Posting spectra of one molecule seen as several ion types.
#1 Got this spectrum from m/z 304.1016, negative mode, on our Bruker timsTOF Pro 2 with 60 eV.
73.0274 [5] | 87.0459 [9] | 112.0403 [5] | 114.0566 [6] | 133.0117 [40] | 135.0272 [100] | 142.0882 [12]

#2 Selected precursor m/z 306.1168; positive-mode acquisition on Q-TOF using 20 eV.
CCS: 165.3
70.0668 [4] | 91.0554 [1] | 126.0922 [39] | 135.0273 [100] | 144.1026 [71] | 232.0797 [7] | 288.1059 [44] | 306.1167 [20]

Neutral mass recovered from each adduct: 305.1089 from 304.1016 as [M-H]-; 305.1095 from 306.1168 as [M+H]+.
- From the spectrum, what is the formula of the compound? C16H19NO3S
- Label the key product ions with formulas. from the [M+H]+ precursor, 288.1059 C16H18NO2S+; 232.0797 C13H14NOS+; 144.1026 C7H14NO2+; 135.0273 C8H7S+; 126.0922 C7H12NO+
- Annotated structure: CC(CN(C(=O)C1CSc2ccccc21)C1CC1)C(=O)O
